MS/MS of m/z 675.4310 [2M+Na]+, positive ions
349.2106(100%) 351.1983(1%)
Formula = C17H30N2O4
Rdbe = 4
Instrument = Bruker timsTOF Pro 2
Collision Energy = 60 eV
Ccs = 250.5
